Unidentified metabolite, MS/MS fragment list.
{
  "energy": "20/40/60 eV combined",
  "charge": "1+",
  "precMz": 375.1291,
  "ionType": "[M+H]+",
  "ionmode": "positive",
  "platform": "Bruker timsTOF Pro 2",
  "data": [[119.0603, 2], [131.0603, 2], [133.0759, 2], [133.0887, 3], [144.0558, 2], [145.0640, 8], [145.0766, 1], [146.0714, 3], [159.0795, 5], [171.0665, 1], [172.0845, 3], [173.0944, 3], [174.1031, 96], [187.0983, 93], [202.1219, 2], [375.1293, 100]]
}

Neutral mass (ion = [M+H]+): 375.1291 - 1.0073 = 374.1218 Da.
formula_candidates=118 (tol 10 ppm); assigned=C18H19FN4O2S; error=+1.5 ppm; rdbe=11
Formulas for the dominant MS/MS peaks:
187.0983 C10H11N4+, loss of C8H9FO2S
174.1031 C10H12N3+, loss of C8H8FNO2S
Annotated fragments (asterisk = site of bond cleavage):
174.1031 *C(C)c1ccc(-n2cncn2)cc1
Spectrum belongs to 1-(4-fluorophenyl)-N-methyl-N-{1-[4-(1H-1,2,4-triazol-1-yl)phenyl]ethyl}methanesulfonamide (C18H19FN4O2S); structure given as CC(c1ccc(-n2cncn2)cc1)N(C)S(=O)(=O)Cc1ccc(F)cc1.
